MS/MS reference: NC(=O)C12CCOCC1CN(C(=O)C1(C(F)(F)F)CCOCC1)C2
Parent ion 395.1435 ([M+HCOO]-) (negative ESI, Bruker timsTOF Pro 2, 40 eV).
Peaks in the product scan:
# Mass|Abundance
122.0621|31
140.0714|23
169.0971|20
195.0769|1000
196.0596|29
306.1325|377
349.1367|861
CCS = 179.5
